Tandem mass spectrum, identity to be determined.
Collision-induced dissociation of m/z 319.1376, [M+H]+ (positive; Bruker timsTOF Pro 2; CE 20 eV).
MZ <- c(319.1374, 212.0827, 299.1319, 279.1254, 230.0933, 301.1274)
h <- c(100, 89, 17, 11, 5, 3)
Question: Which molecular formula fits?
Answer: C16H16F2N4O
Question: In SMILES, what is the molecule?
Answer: O=C(NC1(C(F)F)CC1)c1nc(C2CC2)n(-c2ccccc2)n1
